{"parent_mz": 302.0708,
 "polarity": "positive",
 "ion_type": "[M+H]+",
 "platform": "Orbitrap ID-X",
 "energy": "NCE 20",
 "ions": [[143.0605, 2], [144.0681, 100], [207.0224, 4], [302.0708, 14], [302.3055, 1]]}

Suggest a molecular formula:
C13H11N5O2S
Functional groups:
aniline nitrogen; sulfonamide; benzene ring; pyridine; pyrimidine
Structure, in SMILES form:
Nc1ncc(S(=O)(=O)Nc2cccc3cccnc23)cn1
